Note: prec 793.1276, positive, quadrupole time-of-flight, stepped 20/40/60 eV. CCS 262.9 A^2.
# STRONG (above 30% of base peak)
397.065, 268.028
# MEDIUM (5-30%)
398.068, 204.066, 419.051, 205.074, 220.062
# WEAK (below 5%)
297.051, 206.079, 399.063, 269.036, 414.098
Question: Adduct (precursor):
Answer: [2M+H]+
Question: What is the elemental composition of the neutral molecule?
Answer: C17H14F2N2O5S
Question: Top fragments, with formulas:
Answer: 204.066 C11H10NO3+
Question: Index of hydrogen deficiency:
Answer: 11
Question: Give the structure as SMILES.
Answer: O=C(O)C1CC(=O)N(c2ccc(S(=O)(=O)Nc3c(F)cccc3F)cc2)C1
